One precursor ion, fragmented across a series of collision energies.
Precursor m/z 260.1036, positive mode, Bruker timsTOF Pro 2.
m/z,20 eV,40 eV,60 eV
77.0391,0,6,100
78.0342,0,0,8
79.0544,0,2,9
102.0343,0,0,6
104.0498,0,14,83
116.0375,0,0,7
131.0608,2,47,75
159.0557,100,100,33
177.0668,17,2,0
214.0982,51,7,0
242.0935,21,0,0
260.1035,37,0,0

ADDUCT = [M+H]+
FRAGMENTS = 242.0935 C13H12N3O2+, 214.0982 C12H12N3O+, 159.0557 C9H7N2O+, 131.0608 C8H7N2+
FORMULA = C13H13N3O3
SMILES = Cc1ccn2cc(C(=O)NC3(C(=O)O)CC3)nc2c1
